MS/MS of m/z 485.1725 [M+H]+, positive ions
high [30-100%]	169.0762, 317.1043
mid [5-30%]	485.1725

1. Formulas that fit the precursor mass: C24H23F3N6S (-1.0 ppm), C17H29FN4O9S (+2.7 ppm), C15H31F2N2O11P (+3.9 ppm); 184 CHNOPSFCl formulas within 5 ppm
2. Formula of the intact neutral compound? C24H23F3N6S
3. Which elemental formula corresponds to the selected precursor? C24H24F3N6S+
4. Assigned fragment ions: 317.1043 C13H16F3N4S+, 169.0762 C11H9N2+
5. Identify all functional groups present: tertiary amine, nitrile, benzene ring, indole, piperidine, thiophene, pyrimidine
6. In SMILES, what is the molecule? Cc1c(CN2CCC(Nc3ncnc4sc(CC(F)(F)F)cc34)CC2)ccc2[nH]c(C#N)cc12
7. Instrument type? Orbitrap ID-X
8. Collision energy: 15% (normalized)
